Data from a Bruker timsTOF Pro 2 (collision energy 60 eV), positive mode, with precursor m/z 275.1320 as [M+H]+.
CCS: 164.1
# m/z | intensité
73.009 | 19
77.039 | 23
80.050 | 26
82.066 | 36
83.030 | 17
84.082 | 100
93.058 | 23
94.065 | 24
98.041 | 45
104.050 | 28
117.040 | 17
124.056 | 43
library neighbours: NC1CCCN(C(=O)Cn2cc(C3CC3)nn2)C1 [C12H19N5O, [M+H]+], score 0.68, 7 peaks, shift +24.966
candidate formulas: C8H17F3N4O3 (-2.0 ppm), C11H16F2N4O2 (+2.2 ppm), C10H21ClF2N2O2 (-4.5 ppm); 16 CHNOPSFCl formulas within 10 ppm
formula: C11H16F2N4O2
fragments: 84.082 C5H10N+, 82.066 C5H8N+
diagnostic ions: 84.082 = tetrahydropyridinium (piperidine type)
smiles: CCOC(=O)c1nnn(C2CCNCC2)c1C(F)F
